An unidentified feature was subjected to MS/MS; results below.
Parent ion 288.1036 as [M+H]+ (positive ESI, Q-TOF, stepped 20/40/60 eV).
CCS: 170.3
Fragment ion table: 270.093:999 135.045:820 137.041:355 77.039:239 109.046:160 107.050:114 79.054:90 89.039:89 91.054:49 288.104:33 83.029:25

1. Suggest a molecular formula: C16H14FNO3
2. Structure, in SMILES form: Cc1ccc(C(=O)NCc2cccc(C(=O)O)c2)cc1F
